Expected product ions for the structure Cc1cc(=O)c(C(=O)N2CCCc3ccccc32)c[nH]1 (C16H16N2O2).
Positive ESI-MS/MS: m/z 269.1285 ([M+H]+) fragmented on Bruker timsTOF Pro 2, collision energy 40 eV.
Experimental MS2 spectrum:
{"mzs": [80.051, 92.051, 106.066, 108.045, 134.097, 136.040],
 "intensities": [0.105, 0.170, 0.122, 0.110, 0.133, 1.000]}
